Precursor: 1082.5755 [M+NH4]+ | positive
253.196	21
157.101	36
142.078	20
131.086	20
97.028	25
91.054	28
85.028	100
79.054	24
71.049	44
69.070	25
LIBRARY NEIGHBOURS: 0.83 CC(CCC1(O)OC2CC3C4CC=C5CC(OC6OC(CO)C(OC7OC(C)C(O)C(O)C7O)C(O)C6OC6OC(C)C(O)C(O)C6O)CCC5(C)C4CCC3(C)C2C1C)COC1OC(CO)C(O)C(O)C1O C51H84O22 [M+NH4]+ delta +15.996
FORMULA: C51H84O23
FRAGMENTS: 97.028 C5H5O2+, 85.028 C4H5O2+, 71.049 C4H7O+, 69.070 C5H9+
SMILES: CC(CCC1(O)OC2CC3C4CC=C5CC(OC6OC(CO)C(OC7OC(CO)C(O)C(O)C7O)C(O)C6OC6OC(C)C(O)C(O)C6O)CCC5(C)C4CCC3(C)C2C1C)COC1OC(CO)C(O)C(O)C1O
NAME: Protodeltonin
INSTRUMENT: Orbitrap ID-X
COLLISION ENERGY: 60% (normalized)
